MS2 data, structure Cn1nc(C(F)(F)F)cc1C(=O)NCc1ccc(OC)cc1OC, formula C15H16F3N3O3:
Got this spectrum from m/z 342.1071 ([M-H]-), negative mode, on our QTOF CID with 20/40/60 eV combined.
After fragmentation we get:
STRONG (30-100%)	149.033
MEDIUM (5-30%)	68.997	79.031	342.108
WEAK (0-5%)	64.007	129.027
